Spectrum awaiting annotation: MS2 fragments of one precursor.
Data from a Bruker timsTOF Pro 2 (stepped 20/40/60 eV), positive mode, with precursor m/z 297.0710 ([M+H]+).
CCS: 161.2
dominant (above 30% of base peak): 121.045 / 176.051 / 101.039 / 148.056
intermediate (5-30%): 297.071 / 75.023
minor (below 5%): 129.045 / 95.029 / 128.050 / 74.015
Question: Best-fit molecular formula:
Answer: C13H13FN2O3S
Question: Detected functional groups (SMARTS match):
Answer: sulfonamide; benzene ring; aryl fluoride
Question: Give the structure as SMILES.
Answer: O=S1(=O)CCCN1Cc1coc(-c2cccc(F)c2)n1
